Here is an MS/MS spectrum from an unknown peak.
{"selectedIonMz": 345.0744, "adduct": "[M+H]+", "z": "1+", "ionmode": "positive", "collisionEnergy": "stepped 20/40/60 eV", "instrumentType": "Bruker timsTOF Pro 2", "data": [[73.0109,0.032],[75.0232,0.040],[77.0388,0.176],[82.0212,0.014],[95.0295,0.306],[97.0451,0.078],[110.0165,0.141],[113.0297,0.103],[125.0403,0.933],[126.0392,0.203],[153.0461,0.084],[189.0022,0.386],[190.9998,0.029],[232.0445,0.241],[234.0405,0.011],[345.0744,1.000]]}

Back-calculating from [M+H]+, 345.0744 - 1.0073 yields a neutral mass of 344.0671 Da.
Even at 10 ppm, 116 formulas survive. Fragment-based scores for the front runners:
C12H11F3N6OS +1.2 ppm, 100%
C14H17FN2O3S2 +1.9 ppm, 100%
C9H12F4N6O2S -2.1 ppm, 100%
C10H13F4N4O3P +2.9 ppm, 99%
No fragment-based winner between C14H17FN2O3S2 and C12H11F3N6OS; C14H17FN2O3S2 is assigned (+1.9 ppm, RDBE 7).
Fragment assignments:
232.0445 C9H11FNO3S+, loss of C5H7NS
189.0022 C7H6FO3S+, loss of C7H12N2S
125.0403 C7H6FO+, loss of C7H12N2O2S2
95.0295 C6H4F+, loss of C8H14N2O3S2
77.0388 C6H5+, loss of C8H13FN2O3S2; phenyl
Fragment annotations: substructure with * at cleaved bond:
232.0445 *CN(C)S(=O)(=O)c1ccc(F)c(OC)c1
189.0022 *S(=O)(=O)c1ccc(F)c(OC)c1
125.0403 *c1ccc(F)c(OC)c1
95.0295 *c1ccc(F)c(*)c1
So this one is 4-fluoro-3-methoxy-N-methyl-N-[2-(5-methyl-1,3-thiazol-2-yl)ethyl]benzene-1-sulfonamide, C14H17FN2O3S2, with SMILES COc1cc(S(=O)(=O)N(C)CCc2ncc(C)s2)ccc1F.
